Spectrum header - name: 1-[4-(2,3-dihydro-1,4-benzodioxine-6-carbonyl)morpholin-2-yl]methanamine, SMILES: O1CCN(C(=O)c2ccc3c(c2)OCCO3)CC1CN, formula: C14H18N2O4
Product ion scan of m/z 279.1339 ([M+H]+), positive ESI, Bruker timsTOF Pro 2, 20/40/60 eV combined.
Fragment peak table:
mz | abundance
279.134 | 194
262.108 | 32
163.040 | 999
135.045 | 152
107.014 | 202
